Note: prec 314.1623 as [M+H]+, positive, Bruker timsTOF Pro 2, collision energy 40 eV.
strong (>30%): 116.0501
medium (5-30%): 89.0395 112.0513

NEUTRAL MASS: 313.1539
CANDIDATE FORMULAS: C11H22F3N5S (+0.7 ppm), C16H19N5O2 (+3.7 ppm), C11H20ClN9 (+6.4 ppm), C11H17F2N9 (-7.9 ppm); 26 CHNOPSFCl formulas within 10 ppm
FORMULA: C16H19N5O2
FRAGMENTS: 116.0501 C8H6N+, 112.0513 C4H6N3O+, 89.0395 C7H5+
SMILES: CCCN(Cc1ccc(C#N)cc1)C(=O)Cn1ncn(C)c1=O
